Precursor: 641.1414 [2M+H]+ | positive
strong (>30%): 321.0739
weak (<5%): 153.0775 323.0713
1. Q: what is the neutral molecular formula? C10H11F3N6OS
2. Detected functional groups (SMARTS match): urea; thiazole; trifluoromethyl
3. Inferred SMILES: Cc1nnc(CNC(=O)Nc2nc(C(F)(F)F)cs2)n1C
4. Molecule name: 3-[(4,5-dimethyl-4H-1,2,4-triazol-3-yl)methyl]-1-[4-(trifluoromethyl)-1,3-thiazol-2-yl]urea
5. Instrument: Bruker timsTOF Pro 2
6. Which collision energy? 20 eV
7. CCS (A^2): 231.4
